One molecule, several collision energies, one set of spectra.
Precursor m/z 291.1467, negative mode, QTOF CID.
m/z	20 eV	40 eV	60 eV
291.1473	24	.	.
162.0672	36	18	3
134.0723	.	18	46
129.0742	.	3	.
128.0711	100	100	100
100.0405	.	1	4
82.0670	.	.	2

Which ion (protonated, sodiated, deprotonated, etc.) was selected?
[M-H]-
Annotated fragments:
162.0672 C8H8N3O-, 134.0723 C7H8N3-, 128.0711 C6H10NO2-
Assigned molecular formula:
C14H20N4O3
Compound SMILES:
CC1CCC(C(=O)O)N1C(=O)Cc1nc(C2CC2)nn1C
So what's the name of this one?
rac-(2R,5R)-1-[2-(3-cyclopropyl-1-methyl-1H-1,2,4-triazol-5-yl)acetyl]-5-methylpyrrolidine-2-carboxylic acid
